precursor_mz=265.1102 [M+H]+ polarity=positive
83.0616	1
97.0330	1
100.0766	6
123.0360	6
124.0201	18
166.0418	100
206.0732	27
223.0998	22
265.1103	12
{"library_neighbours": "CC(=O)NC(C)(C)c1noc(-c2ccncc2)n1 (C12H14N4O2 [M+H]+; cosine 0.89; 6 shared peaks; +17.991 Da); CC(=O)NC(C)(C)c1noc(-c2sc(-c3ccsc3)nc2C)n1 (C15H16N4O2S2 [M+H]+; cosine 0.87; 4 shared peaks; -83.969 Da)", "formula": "C12H13FN4O2", "fragments": "223.0998 C10H12FN4O+, 206.0732 C10H9FN3O+, 166.0418 C7H5FN3O+, 100.0766 C5H10NO+", "neutral_losses": "C2H2O (ketene) to 223.0998", "groups": "amide, pyridine, aryl fluoride", "name": "N-{2-[5-(3-fluoropyridin-4-yl)-1,2,4-oxadiazol-3-yl]propan-2-yl}acetamide", "smiles": "CC(=O)NC(C)(C)c1noc(-c2ccncc2F)n1", "instrument": "Bruker timsTOF Pro 2", "collision_energy": "20 eV", "ccs": "168.1"}
